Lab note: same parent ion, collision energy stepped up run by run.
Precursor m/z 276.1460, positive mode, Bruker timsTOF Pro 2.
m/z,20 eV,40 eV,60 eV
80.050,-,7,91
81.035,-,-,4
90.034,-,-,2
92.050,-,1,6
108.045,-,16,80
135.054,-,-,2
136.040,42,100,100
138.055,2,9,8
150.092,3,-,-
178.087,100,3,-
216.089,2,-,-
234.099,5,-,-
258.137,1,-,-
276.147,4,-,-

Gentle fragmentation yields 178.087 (C10H12NO2+) as the main ion, while stronger fragmentation makes 136.040 (C7H6NO2+) the main ion.
Q: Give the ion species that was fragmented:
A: [M+H]+
Q: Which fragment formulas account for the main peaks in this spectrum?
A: 178.087 C10H12NO2+, 136.040 C7H6NO2+, 108.045 C6H6NO+, 80.050 C5H6N+
Q: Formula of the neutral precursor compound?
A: C13H17N5O2
Q: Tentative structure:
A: CCCOc1nc(C)ccc1C(=O)NCc1nnc[nH]1
